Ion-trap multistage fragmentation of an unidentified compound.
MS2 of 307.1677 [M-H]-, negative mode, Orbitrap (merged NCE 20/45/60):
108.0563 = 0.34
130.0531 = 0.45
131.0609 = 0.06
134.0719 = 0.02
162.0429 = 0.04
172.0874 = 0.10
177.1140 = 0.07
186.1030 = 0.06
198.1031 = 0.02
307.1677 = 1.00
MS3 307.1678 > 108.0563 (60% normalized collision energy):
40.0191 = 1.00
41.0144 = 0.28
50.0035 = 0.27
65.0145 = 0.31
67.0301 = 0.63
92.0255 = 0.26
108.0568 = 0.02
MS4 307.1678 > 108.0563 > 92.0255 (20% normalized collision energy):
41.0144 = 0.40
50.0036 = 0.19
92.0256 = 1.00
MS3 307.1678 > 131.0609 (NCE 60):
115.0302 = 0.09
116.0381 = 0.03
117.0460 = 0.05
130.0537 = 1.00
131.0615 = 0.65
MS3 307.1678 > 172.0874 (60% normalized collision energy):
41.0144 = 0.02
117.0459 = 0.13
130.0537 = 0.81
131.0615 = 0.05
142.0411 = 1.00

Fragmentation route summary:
C17H19N6- -(C12H13N3)-> C5H6N3- -(CH4)-> C4H2N3-
C17H19N6- -(C9H12N4)-> C8H7N2-
C17H19N6- -(C7H9N3)-> C10H10N3-
1. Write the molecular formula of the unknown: C17H20N6
2. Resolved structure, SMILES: Cc1nccc(N2CCN(Cc3nc4ccccc4[nH]3)CC2)n1
